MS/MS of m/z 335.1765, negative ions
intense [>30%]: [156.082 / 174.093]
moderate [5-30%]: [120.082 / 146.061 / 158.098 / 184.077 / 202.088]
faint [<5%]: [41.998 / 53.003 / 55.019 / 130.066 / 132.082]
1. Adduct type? [M-H]-
2. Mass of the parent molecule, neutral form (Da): 336.1838
3. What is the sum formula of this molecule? C21H24N2O2
4. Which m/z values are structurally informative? 41.998 = cyanate
5. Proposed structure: Cc1ccc(NC(=O)C2CC(=O)N(c3ccc(C)cc3C)C2)c(C)c1
6. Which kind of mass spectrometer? Orbitrap ID-X
7. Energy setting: NCE 60
